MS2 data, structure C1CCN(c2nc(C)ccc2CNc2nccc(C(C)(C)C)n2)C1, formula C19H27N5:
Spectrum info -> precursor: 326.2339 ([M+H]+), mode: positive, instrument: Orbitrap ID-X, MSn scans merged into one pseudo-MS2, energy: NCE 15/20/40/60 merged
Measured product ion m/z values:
51.023; 4 (C4H3+)
65.038; 2
77.038; 3 (C6H5+)
79.054; 27
92.049; 2 (C6H6N+)
95.049; 15
105.045; 2 (C6H5N2+)
106.065; 23 (C7H8N+)
110.060; 3
121.076; 4 (C7H9N2+)
124.076; 21
145.076; 2 (C9H9N2+)
160.099; 3 (C10H12N2+)
161.107; 5 (C10H13N2+)
163.123; 20 (C10H15N2+)
173.107; 3 (C11H13N2+)
175.123; 100 (C11H15N2+)
326.234; 8 (C19H28N5+)
